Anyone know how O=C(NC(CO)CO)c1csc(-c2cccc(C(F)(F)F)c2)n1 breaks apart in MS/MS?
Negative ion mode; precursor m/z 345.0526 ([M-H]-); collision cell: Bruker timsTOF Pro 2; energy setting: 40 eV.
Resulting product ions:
84.0097/2, 86.0253/33
204.0096/4, 228.0109/100
254.0257/6
Collision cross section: 180.2
